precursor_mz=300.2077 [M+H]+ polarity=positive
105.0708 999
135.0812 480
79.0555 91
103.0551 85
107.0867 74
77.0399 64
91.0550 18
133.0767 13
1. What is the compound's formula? C18H25N3O
2. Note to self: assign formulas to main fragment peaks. 135.0812 C9H11O+, 105.0708 C8H9+, 79.0555 C6H7+
3. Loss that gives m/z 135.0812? C9H15N3
4. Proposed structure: c1(C)ccc(OC)c(CN2CCC(c3ccnn3C)CC2)c1
5. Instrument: Bruker timsTOF Pro 2
6. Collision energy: 40 eV
7. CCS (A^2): 174.7
